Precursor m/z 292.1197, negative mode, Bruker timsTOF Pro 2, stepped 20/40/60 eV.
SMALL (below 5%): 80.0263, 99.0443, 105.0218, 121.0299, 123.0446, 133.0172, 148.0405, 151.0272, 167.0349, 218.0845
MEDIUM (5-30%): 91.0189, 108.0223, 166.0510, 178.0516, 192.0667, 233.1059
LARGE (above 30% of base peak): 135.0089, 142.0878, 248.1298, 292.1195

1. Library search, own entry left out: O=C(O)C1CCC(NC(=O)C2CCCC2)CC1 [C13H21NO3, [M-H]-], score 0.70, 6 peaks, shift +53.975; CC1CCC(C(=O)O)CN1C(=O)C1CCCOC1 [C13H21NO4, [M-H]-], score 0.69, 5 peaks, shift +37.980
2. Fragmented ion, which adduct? [M-H]-
3. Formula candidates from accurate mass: C11H15F4N5 (+2.1 ppm), C15H19NO5 (+2.2 ppm), C16H20FNOS (+6.9 ppm), C8H16FN7O4 (+7.5 ppm), C15H20ClN3O (-8.6 ppm); 22 CHNOPSFCl formulas within 10 ppm
4. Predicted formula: C15H19NO5
5. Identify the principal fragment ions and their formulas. 248.1298 C14H18NO3-; 192.0667 C10H10NO3-; 178.0516 C9H8NO3-; 166.0510 C8H8NO3-; 142.0878 C7H12NO2-; 135.0089 C7H3O3-; 108.0223 C6H4O2-; 91.0189 C6H3O-
6. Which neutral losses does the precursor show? CO2 (carbon dioxide) to 248.1298
7. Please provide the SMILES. COc1ccc(C(=O)N2CC(C(=O)O)CCC2C)c(O)c1
